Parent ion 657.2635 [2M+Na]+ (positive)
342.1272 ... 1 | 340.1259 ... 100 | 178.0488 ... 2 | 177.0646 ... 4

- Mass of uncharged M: 317.1376
- Predicted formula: C16H19N3O4
- Annotated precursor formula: C32H38N6NaO8+
- Present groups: amide; alcohol; benzene ring; pyrrolidine
- Proposed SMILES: CC(=O)N1CC(O)CC1c1nc(COc2ccccc2C)no1
- Instrument: Bruker timsTOF Pro 2
- Collision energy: stepped 20/40/60 eV
- Collision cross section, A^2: 238.1
